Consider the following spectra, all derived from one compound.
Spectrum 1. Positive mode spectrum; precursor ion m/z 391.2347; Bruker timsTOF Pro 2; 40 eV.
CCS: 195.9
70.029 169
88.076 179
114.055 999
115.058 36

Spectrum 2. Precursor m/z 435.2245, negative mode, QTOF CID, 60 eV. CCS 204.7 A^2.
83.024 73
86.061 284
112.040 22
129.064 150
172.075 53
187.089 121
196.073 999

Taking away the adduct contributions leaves 390.2274 from 391.2347 as [M+H]+; 390.2263 from 435.2245 as [M+HCOO]-.
Q: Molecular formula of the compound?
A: C20H30N4O4
Q: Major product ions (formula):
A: from the [M+HCOO]- precursor, 196.073 C8H10N3O3-, 187.089 C11H11N2O-, 172.075 C11H10NO-, 86.061 C4H8NO-, 83.024 C3H3N2O-
Q: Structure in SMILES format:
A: CC(c1ccccc1)C(CNC(=O)N1CCOCC1)NC(=O)N1CCOCC1
